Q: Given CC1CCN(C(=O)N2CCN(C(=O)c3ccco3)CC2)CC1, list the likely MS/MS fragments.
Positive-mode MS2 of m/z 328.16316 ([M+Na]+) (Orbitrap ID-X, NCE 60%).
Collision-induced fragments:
84.08031/51
154.09709/100
190.09708/75
